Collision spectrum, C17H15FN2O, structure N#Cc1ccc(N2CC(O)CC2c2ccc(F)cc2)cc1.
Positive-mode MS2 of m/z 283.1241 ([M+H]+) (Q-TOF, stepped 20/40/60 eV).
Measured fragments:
89.040	57
102.034	125
103.042	52	C7H5N+
104.051	50
109.045	288	C7H6F+
116.050	174
119.061	78
127.055	128	C10H7+
129.045	88	C8H5N2+
131.061	228
132.069	46	C8H8N2+
142.053	36	C9H6N2+
143.061	112	C9H7N2+
146.054	205	C10H7F+
147.061	224	C10H8F+
155.062	233
161.072	94	C9H9N2O+
169.077	39
265.115	999	C17H14FN2+
283.125	354	C17H16FN2O+
Ion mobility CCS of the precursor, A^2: 168.0
